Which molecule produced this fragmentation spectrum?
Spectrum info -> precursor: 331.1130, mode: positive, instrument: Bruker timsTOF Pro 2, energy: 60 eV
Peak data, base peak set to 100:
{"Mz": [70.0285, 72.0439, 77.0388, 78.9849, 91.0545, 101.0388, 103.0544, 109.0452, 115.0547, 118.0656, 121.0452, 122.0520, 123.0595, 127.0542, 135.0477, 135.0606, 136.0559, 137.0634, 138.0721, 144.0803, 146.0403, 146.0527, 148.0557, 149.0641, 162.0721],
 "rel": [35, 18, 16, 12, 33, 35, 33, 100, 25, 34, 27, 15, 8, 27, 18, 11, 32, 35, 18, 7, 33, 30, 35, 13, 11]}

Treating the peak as [M+H]+ leaves a neutral of 331.1130 - 1.0073 = 330.1057 Da.
Accurate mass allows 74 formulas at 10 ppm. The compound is C14H19FN2O4S (+2.3 ppm, 6 rings plus double bonds).
Product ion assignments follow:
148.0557 C9H7FN+, loss of C5H13NO4S
118.0656 C8H8N+, loss of C6H12FNO4S
109.0452 C7H6F+, loss of C7H14N2O4S; fluorobenzyl
101.0388 C8H5+, loss of C6H15FN2O4S
70.0285 C3H4NO+, loss of C11H16FNO3S
Identified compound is 2-(3-fluorophenyl)-N-(2-methanesulfonylethyl)morpholine-4-carboxamide; C14H19FN2O4S; CS(=O)(=O)CCNC(=O)N1CCOC(c2cccc(F)c2)C1
